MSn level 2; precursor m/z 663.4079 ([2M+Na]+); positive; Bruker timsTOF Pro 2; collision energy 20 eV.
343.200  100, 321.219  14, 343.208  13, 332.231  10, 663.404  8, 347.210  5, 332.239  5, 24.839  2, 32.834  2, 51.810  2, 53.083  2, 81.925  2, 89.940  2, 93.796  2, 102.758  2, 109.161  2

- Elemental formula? C18H28N2O3
- Structure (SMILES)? C(=O)(C1CN(CC)CCO1)N(C)Cc1cccc(OC(C)C)c1
